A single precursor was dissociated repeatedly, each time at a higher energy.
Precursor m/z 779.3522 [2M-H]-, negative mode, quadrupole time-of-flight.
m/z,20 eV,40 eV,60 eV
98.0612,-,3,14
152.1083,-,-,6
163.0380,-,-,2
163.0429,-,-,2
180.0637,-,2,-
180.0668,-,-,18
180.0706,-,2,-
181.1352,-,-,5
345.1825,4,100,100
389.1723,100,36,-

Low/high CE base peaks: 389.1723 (C20H25N2O6-) / 345.1825 (C19H25N2O4-).
Top-ranked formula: C20H26N2O6
Resolved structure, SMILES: COc1ccc(C(=O)N2CCC(NC(=O)C3(C(=O)O)CCC3)CC2)c(OC)c1
Identity: 1-{[1-(2,4-dimethoxybenzoyl)piperidin-4-yl]carbamoyl}cyclobutane-1-carboxylic acid
